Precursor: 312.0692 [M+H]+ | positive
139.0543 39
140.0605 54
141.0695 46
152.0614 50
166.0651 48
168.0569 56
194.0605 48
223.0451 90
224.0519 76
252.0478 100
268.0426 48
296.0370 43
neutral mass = 311.0616
candidate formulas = C17H13NO3S (+1.0 ppm), C12H20Cl2NO2P (+3.4 ppm), C10H7F6N5 (+4.4 ppm), C11H16Cl2FN3O2 (+5.0 ppm), C14H12ClF2N3O (-5.7 ppm); 57 CHNOPSFCl formulas within 10 ppm
formula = C17H13NO3S
fragments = 268.0426 C15H10NO2S+, 252.0478 C15H10NOS+, 224.0519 C14H10NS+, 223.0451 C14H9NS+, 168.0569 C12H8O+, 152.0614 C12H8+, 141.0695 C11H9+, 140.0605 C11H8+
rdbe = 12
smiles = COc1ccc(C=Cc2ncc(C(=O)O)s2)c2ccccc12
instrument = Bruker timsTOF Pro 2
collision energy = 60 eV
ccs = 175.8
